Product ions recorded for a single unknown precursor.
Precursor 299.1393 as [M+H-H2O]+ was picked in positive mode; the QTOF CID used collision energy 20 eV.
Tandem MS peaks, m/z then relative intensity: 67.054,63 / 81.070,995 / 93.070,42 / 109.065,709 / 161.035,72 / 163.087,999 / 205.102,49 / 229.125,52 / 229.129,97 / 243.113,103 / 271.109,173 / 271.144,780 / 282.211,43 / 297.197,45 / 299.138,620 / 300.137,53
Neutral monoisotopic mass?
316.1423
Precursor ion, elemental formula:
C17H19N2O3+
Main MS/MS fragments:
271.144 C16H19N2O2+, 271.109 C15H15N2O3+, 163.087 C9H11N2O+, 109.065 C7H9O+, 81.070 C6H9+
Determine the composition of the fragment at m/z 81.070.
C6H9+
What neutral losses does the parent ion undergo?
CO (carbon monoxide) to 271.144, C2H4 (ethylene) to 271.109
Elemental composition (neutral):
C17H20N2O4
RDBE:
9
Key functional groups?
carboxylic acid; amide; nitrile; benzene ring
Structure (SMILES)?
CCOc1ccc(C#N)cc1NC(=O)CC1(C(=O)O)CCCC1
